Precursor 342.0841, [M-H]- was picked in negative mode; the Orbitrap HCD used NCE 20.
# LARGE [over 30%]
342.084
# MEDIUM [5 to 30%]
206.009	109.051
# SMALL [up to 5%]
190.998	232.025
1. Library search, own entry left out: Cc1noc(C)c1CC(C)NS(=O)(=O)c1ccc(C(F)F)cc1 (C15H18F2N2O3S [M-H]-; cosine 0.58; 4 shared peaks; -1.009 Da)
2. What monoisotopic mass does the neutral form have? 343.0915
3. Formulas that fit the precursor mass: C13H15F2N5O2S (-0.2 ppm), C15H19ClFN3OS (-2.2 ppm), C7H18Cl2F3N7O (+3.4 ppm); 39 CHNOPSFCl formulas within 5 ppm
4. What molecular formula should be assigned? C13H15F2N5O2S
5. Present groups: sulfonamide; benzene ring; piperazine
6. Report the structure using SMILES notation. O=S(=O)(c1cccc(C(F)F)c1)N1CCN(c2ncn[nH]2)CC1
